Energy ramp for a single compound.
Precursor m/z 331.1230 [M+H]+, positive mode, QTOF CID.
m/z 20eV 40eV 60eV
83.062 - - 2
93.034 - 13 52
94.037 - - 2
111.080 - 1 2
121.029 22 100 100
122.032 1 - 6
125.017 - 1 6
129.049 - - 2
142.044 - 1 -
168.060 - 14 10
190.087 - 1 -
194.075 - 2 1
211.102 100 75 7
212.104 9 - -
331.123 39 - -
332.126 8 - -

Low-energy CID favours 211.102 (C9H15N4S+), whereas high-energy CID favours 121.029 (C7H5O2+).
fragments	211.102 C9H15N4S+, 168.060 C7H10N3S+, 121.029 C7H5O2+, 93.034 C6H5O+
formula	C16H18N4O2S
smiles	O=C(c1ccc(O)cc1)N1CCN(c2nnc(C3CC3)s2)CC1
